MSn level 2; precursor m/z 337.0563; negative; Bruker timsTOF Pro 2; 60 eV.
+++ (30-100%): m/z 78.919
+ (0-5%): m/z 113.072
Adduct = [M-H]-
Formula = C15H19BrN2O2
Precursor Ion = C15H18BrN2O2-
Groups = amide, lactam, benzene ring, aryl bromide
Smiles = C(CC(=O)NC1CCC(=O)NC1)c1ccc(Br)c(C)c1
